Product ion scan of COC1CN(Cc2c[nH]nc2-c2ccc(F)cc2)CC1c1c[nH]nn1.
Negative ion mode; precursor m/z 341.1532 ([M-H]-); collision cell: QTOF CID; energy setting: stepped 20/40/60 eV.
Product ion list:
m/z & INTENSITY & annotation \\
107.0490 & 3 &  \\
108.0563 & 7 & C5H6N3- \\
135.0676 & 9 & C6H7N4- \\
161.0517 & 6 & C9H6FN2- \\
167.0938 & 100 & C7H11N4O- \\
